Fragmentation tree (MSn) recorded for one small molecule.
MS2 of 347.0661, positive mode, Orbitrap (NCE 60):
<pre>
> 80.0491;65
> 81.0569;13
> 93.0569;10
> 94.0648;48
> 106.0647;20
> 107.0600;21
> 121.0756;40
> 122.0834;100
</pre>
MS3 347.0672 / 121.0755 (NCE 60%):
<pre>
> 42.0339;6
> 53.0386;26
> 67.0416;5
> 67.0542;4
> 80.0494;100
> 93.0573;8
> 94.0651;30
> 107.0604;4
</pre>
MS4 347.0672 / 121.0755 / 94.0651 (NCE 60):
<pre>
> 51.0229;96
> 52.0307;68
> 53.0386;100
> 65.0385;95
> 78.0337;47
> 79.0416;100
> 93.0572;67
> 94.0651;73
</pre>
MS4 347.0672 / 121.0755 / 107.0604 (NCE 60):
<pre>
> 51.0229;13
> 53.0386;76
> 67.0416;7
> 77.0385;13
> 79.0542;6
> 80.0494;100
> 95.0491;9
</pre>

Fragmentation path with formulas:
C14H14F3N2O3S+, minus C7H5F3O3S gives C7H9N2+, minus CHN gives C6H8N+
C14H14F3N2O3S+, minus C7H5F3O3S gives C7H9N2+, minus CH2 gives C6H7N2+
ADDUCT	[M+H-H2O]+
FORMULA	C14H15F3N2O4S
SMILES	Cn1cccc1C(O)CNS(=O)(=O)c1ccc(OC(F)(F)F)cc1
